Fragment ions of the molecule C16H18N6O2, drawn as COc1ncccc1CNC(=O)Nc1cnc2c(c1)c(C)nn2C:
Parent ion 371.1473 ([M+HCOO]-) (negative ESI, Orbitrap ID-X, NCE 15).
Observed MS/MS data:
- ABUNDANT: 325.1413 [C16H17N6O2-]
- LESS ABUNDANT: 44.9977, 161.0827 [C8H9N4-]
- LOW ABUNDANCE: 163.0507 [C8H7N2O2-]
